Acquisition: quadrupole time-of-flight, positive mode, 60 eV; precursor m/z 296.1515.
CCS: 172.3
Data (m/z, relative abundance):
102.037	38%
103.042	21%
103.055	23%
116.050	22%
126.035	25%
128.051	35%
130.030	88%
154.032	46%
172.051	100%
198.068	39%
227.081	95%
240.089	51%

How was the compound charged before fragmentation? [M+H]+. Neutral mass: 295.1433. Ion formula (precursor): C16H18N5O+. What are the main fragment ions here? 240.089 C12H10N5O+, 227.081 C11H9N5O+, 130.030 C8H4NO+. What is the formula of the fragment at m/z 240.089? C12H10N5O+. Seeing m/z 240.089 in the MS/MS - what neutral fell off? C4H8. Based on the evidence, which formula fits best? C16H17N5O. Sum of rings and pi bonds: 11. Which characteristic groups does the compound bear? benzene ring. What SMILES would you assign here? CC1(C)CCc2nnc(-c3n[nH]c(=O)c4ccccc34)n2C1.
